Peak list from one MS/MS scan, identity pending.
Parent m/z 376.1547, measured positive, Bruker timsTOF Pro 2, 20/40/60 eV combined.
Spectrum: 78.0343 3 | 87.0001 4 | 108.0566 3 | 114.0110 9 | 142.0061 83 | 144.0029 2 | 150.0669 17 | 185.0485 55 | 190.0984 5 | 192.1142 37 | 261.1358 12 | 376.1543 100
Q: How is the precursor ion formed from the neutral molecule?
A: [M+H]+
Q: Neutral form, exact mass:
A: 375.1462
Q: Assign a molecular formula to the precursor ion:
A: C18H23ClN5O2+
Q: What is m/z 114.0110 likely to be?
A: C5H5ClN+
Q: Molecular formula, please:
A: C18H22ClN5O2
Q: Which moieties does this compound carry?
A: amide; aniline nitrogen; morpholine; pyrrolidine; pyrimidine; aryl chloride
Q: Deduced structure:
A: N1(C(=O)c2cc(Cl)cn2C)CCOC(c2ccnc(N3CCCC3)n2)C1
